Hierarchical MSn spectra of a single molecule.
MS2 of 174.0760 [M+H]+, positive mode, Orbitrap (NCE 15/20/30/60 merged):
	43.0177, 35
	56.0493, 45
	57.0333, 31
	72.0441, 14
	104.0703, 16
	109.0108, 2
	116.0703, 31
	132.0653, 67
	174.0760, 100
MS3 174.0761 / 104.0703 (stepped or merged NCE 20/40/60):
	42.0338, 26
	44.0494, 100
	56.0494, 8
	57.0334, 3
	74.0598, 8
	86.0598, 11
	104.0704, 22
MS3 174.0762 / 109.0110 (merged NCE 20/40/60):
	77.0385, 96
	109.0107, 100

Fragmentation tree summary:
C7H12NO4+, minus C3H2O2 gives C4H10NO2+
Empirical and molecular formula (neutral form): C7H11NO4. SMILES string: CC(=O)N1CC(OCC(=O)O)C1.
